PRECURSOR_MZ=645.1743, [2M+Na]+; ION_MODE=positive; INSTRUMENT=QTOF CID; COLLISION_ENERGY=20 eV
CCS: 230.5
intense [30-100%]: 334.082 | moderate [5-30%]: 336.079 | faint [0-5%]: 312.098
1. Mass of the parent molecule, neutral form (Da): 311.0924
2. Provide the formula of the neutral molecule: C15H18ClNO4
